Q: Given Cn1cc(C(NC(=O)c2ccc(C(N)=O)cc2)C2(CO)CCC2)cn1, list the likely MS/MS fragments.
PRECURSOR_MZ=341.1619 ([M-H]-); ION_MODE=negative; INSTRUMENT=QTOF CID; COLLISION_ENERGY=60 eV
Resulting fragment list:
mz,intensity,formula
120.044,100,
83.051,25,C5H7O-
241.072,18,
146.061,15,C9H8NO-
131.061,14,C8H7N2-
184.049,12,
158.048,11,C9H6N2O-
228.077,8,
198.069,7,
214.062,6,
255.086,6,
108.057,6,C5H6N3-
CCS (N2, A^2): 192.0
